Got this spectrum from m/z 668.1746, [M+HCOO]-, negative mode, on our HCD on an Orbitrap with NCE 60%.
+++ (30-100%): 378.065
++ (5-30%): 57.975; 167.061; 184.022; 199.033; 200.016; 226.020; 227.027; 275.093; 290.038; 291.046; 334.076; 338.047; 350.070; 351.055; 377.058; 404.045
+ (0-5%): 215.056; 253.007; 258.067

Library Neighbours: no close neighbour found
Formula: C29H27F2N7O5S
Precursor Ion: C30H28F2N7O7S-
Class: Benzenoids > Benzene and substituted derivatives > N-phenylureas
Groups: methoxy; tertiary amine; urea; benzene ring; thiophene; pyrimidine; aryl fluoride
Name: Relugolix
Smiles: CONC(=O)Nc1ccc(-c2sc3c(c2CN(C)C)c(=O)n(-c2ccc(OC)nn2)c(=O)n3Cc2c(F)cccc2F)cc1
